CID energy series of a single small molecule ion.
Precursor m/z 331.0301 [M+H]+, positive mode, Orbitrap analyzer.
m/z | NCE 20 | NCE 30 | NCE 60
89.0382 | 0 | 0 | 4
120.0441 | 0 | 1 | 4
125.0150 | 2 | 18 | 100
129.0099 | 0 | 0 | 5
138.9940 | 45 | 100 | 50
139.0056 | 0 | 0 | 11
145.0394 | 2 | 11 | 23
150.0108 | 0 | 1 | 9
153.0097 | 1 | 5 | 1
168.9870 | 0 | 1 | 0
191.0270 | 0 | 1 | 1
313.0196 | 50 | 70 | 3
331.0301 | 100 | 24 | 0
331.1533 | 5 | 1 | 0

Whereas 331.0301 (C16H12ClN2O2S+) is the most intense fragment under gentle conditions, 125.0150 (C7H6Cl+) prevails under harsh ones.
- Major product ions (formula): 313.0196 C16H10ClN2OS+; 145.0394 C8H5N2O+; 138.9940 C7H4ClO+; 125.0150 C7H6Cl+
- Elemental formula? C16H11ClN2O2S
- Any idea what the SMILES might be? O=C(CSc1nc(=O)c2ccccc2[nH]1)c1ccc(Cl)cc1
